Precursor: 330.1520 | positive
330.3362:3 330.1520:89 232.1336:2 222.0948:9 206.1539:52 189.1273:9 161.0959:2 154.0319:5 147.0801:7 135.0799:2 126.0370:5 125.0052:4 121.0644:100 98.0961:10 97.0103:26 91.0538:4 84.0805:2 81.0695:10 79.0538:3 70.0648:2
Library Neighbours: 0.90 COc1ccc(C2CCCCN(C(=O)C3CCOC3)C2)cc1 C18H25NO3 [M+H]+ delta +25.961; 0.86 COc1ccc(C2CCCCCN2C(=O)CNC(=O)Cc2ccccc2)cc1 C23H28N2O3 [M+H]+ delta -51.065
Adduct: [M+H]+
Formula: C19H23NO2S
Smiles: O(C)c1ccc(C2CCCCN(C(=O)Cc3ccsc3)C2)cc1
Instrument: Orbitrap ID-X
Collision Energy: NCE 20/30/60 merged
